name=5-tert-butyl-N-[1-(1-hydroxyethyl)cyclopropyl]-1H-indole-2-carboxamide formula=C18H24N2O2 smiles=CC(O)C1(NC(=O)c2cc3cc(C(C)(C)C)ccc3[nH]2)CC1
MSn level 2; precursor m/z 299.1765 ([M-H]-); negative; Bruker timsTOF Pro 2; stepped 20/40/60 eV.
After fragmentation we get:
m/z        Abundance
=====================
156.0819   530
157.0892   162
171.1056   62
172.1134   282
255.1514   213
281.1674   31
299.1777   999
